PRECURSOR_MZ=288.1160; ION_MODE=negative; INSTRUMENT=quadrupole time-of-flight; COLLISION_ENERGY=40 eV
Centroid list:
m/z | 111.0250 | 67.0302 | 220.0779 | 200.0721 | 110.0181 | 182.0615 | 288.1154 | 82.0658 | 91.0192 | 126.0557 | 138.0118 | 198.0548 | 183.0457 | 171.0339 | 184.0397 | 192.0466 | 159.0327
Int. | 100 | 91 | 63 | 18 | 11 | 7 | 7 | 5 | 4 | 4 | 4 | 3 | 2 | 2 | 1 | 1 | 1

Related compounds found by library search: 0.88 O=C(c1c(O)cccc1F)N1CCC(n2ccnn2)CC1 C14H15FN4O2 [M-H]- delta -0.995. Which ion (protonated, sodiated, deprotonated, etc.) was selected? [M-H]-. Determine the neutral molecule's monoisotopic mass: 289.1227. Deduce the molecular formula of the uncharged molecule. C15H16FN3O2. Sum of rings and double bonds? 9. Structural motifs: amide; phenol; benzene ring; piperidine; pyrazole; aryl fluoride. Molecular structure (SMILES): O=C(c1c(O)cccc1F)N1CCCC(n2cccn2)C1.
